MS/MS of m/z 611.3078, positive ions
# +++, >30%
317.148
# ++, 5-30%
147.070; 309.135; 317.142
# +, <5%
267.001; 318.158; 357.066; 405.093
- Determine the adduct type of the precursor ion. [2M+Na]+
- MONOISOTOPIC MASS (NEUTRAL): 294.1580
- Molecular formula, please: C15H22N2O4
- Main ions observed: 317.148 C15H22N2NaO4+
- What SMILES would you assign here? Cc1noc(C)c1C(C)CC(=O)N1CCCC(C(=O)O)C1
- Which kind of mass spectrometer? Bruker timsTOF Pro 2
- Collision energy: 20/40/60 eV combined
- CCS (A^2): 224.6
